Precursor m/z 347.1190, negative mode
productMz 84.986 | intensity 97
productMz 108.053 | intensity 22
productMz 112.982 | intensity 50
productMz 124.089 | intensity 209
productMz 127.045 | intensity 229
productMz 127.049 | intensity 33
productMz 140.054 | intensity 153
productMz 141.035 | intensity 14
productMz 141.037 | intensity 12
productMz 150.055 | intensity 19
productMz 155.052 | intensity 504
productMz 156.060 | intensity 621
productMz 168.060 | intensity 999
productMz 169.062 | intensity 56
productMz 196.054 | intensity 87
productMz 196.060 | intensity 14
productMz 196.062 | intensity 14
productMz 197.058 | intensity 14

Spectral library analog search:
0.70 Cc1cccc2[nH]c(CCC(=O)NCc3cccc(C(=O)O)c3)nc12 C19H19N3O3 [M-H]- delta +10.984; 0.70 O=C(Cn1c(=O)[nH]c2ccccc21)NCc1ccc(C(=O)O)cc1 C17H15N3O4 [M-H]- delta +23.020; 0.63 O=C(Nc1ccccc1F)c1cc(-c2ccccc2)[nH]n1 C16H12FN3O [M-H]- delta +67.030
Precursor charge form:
[M-H]-
What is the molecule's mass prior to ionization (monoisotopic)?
348.1256
Molecular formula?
C16H20N4O3S
Resolved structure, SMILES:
COc1ccc(C(=O)NC(=O)CSc2n[nH]c(C(C)(C)C)n2)cc1
Instrument:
Bruker timsTOF Pro 2
CE:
60 eV
CCS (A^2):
185.3
